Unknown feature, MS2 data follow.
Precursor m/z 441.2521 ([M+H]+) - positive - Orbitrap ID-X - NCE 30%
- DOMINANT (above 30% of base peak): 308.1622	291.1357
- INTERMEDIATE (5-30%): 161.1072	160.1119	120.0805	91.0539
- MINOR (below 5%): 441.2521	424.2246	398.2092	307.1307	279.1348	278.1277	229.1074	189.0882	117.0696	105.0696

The [M+H]+ assignment implies a neutral mass of 441.2521 - 1.0073 = 440.2448 Da.
47 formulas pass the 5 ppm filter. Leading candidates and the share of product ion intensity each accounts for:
C22H29FN8O 0.0 ppm, 100%
C24H32F4N2O -0.6 ppm, 100%
C25H28N8 +2.6 ppm, 98%
Rather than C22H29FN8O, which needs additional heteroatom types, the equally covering C25H28N8 is selected (+2.6 ppm, RDBE 16).
How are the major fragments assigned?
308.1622 C16H18N7+, loss of C9H11N
291.1357 C16H15N6+, loss of C9H14N2
161.1072 C10H13N2+, loss of C15H16N6
160.1119 C11H14N+, loss of C14H15N7
120.0805 C8H10N+, loss of C17H19N7
91.0539 C7H7+, loss of C18H22N8; benzyl/tropylium
Structural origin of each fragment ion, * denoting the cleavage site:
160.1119 *CCN(CC*)Cc1ccccc1
120.0805 *Cc1cccc(CN)c1
91.0539 *Cc1ccccc1
What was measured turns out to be c12ncnc(N3CCN(Cc4ccccc4)CC3)c1ncnc2NCc1cccc(CN)c1, i.e. C25H28N8.
